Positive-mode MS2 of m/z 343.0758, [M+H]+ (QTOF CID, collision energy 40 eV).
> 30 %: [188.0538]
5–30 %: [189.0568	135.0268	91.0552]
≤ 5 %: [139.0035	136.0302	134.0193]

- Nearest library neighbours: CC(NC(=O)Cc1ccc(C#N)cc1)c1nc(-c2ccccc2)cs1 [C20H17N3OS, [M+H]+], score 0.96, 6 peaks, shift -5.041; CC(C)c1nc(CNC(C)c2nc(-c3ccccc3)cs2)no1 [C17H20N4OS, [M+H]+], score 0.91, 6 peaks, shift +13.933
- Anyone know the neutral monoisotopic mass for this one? 342.0674
- What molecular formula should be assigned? C17H14N2O4S
- Precursor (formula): C17H15N2O4S+
- Give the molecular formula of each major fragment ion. 188.0538 C11H10NS+
- The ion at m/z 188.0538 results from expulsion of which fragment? C6H5NO4
- Tentative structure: CC(NC(=O)c1cc(C(=O)O)co1)c1nc(-c2ccccc2)cs1
